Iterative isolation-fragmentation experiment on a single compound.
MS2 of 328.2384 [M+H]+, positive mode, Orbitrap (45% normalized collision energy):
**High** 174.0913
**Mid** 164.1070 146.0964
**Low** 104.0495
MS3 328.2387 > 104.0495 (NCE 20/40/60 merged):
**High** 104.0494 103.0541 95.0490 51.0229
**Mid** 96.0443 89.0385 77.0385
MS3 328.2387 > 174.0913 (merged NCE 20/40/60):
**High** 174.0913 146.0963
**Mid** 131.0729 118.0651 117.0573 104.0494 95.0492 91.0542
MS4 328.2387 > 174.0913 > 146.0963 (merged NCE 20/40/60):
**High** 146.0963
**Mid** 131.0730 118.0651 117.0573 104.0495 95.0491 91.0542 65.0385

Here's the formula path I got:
C20H30N3O+ -(C13H24N2O)-> C7H6N+
C20H30N3O+ -(C9H18N2)-> C11H12NO+ -(CO)-> C10H12N+
{"formula": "C20H29N3O", "smiles": "O=C(c1cccc(N2CCCC2)c1)N1CCCC(C2CCNC2)C1"}
